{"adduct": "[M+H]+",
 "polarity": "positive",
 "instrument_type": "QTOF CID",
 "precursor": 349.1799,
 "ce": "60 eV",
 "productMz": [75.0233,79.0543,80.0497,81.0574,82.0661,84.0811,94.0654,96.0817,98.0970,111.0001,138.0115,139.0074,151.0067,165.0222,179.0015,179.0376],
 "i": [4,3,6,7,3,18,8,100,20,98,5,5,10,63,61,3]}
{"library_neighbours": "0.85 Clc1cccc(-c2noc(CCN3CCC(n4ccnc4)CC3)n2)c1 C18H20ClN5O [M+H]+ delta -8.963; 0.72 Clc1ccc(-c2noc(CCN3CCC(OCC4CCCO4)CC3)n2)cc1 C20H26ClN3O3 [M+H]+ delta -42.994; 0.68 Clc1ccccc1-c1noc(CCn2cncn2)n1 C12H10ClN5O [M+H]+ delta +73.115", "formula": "C18H25ClN4O", "fragments": "165.0222 C8H6ClN2+; 111.0001 C6H4Cl+; 96.0817 C6H10N+", "diagnostic_ions": "84.0811 = tetrahydropyridinium (piperidine type)", "smiles": "CC(C)NC1CCCN(CCc2nc(-c3cccc(Cl)c3)no2)C1"}
